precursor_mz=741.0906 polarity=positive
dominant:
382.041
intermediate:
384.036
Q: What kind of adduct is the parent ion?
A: [2M+Na]+
Q: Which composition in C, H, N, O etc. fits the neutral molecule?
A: C15H13N5O2S2
Q: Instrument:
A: Bruker timsTOF Pro 2
Q: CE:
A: 20/40/60 eV combined
Q: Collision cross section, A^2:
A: 259.0
